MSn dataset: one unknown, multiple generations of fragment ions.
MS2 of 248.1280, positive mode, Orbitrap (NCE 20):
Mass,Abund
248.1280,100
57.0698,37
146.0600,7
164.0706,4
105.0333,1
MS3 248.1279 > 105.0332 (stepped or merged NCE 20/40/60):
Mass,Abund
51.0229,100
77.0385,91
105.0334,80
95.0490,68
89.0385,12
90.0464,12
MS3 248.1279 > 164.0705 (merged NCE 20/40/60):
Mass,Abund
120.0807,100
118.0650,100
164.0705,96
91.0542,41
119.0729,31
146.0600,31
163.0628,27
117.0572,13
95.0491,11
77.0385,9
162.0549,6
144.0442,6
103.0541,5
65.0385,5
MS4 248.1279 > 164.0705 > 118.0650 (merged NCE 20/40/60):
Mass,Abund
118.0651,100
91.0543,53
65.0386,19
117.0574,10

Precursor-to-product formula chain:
C14H18NO3+ -(C7H13NO2)-> C7H5O+
C14H18NO3+ -(C5H8O)-> C9H10NO2+ -(CH2O2)-> C8H8N+
Adduct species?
[M+H]+
Suggest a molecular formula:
C14H17NO3
Q: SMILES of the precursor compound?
CC(C)(C)C(=O)N1CCc2cc(C(=O)O)ccc21
